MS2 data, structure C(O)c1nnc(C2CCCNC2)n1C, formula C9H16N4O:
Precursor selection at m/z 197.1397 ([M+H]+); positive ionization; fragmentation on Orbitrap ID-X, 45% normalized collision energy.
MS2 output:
m/z 168.113 I 100 C8H14N3O+
m/z 140.082 I 13 C6H10N3O+
m/z 70.065 I 12 C4H8N+
m/z 128.082 I 7 C5H10N3O+
m/z 138.102 I 4 C7H12N3+
m/z 110.071 I 4 C5H8N3+
m/z 82.065 I 3 C5H8N+
m/z 57.044 I 3
m/z 127.074 I 3 C5H9N3O+
m/z 197.140 I 3 C9H17N4O+
m/z 122.071 I 2 C6H8N3+
